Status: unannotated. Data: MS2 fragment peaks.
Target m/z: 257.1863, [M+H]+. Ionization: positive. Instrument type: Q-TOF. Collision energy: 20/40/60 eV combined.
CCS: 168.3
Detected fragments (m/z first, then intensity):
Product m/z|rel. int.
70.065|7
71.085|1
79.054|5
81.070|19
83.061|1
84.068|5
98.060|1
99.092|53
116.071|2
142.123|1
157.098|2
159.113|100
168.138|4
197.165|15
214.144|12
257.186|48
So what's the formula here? C13H24N2O3
Substance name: 3-[4-(4-methylpentanoyl)piperazin-1-yl]propanoic acid
Which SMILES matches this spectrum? CC(C)CCC(=O)N1CCN(CCC(=O)O)CC1
